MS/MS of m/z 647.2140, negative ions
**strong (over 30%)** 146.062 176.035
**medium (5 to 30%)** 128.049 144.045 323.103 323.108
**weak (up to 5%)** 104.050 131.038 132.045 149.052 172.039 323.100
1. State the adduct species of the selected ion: [2M-H]-
2. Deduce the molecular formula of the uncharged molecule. C18H16N2O4
3. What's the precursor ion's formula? C36H31N4O8-
4. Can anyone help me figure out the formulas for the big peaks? 176.035 C9H6NO3-; 146.062 C9H8NO-; 144.045 C9H6NO-
5. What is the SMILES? O=C1CC(C(=O)NCc2ccc(C(=O)O)cc2)c2ccccc2N1
6. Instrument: Bruker timsTOF Pro 2
7. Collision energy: 60 eV
8. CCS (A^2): 243.3
